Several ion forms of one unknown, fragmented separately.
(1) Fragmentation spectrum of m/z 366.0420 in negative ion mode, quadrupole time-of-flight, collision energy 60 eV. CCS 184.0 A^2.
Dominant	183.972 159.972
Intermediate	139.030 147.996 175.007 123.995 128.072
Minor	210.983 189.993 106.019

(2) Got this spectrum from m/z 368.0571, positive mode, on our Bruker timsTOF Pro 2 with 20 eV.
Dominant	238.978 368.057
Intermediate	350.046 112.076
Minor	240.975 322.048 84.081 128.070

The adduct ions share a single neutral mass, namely 367.0493 from 366.0420 as [M-H]-; 367.0498 from 368.0571 as [M+H]+.
- Elemental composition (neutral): C16H15Cl2N3O3
- Assign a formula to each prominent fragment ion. from the [M+H]+ precursor, 350.046 C16H14Cl2N3O2+, 238.978 C10H5Cl2N2O+, 112.076 C6H10NO+
- Predicted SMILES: O=C(O)C1CCCN(C(=O)c2cnn(-c3ccc(Cl)cc3Cl)c2)C1
